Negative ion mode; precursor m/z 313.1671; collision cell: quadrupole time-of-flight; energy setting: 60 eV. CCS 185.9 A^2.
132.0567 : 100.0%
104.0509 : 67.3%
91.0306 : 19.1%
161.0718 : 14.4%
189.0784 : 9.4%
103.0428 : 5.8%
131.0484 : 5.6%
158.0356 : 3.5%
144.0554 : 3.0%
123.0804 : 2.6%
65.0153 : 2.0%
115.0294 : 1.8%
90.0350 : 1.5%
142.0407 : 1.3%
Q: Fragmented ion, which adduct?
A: [M-H]-
Q: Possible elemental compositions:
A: C17H22N4O2 (+0.3 ppm), C11H28Cl2N6 (-2.8 ppm), C16H26O6 (+4.6 ppm), C10H19FN10O (+5.2 ppm), C9H27ClN8S (-7.7 ppm); 29 CHNOPSFCl formulas within 10 ppm
Q: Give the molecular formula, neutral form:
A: C17H22N4O2
Q: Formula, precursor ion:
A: C17H21N4O2-
Q: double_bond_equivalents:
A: 9
Q: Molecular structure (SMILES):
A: C1CCCC1CCC(=O)NCC(=O)Nc1ccc2c[nH]nc2c1
